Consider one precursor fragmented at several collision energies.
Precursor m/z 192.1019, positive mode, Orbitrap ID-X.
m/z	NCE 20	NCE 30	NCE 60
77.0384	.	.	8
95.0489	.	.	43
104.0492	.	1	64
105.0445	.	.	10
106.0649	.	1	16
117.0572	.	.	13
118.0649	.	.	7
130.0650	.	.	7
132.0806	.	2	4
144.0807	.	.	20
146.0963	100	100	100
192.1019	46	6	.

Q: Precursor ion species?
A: [M+H]+
Q: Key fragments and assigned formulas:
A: 146.0963 C10H12N+; 144.0807 C10H10N+; 117.0572 C8H7N+; 106.0649 C7H8N+; 104.0492 C7H6N+
Q: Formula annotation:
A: C11H13NO2
Q: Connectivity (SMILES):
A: O=C(O)C1CCCN1c1ccccc1
